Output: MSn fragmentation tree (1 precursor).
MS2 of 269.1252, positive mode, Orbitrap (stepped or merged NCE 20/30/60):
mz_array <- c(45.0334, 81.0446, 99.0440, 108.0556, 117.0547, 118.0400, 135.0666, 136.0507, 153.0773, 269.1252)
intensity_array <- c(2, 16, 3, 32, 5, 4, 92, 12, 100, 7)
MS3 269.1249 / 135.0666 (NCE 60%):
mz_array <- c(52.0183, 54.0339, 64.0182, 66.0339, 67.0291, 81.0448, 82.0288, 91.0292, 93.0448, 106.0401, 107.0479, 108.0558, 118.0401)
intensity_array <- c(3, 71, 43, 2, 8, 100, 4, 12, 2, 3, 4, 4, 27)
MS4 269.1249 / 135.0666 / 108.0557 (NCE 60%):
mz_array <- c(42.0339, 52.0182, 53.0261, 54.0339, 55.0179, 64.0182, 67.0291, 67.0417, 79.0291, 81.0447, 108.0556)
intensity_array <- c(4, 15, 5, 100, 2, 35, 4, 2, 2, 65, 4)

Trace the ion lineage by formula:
C11H17N4O4+, minus C5H10O4 gives C6H7N4+, minus CHN gives C5H6N3+
How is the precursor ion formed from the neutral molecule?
[M+H]+
So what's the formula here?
C11H16N4O4
Elucidated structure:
OCC1OC(n2cnc3c2NC=NCC3O)CC1O
Name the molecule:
pentostatin
Genus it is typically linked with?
Streptomyces
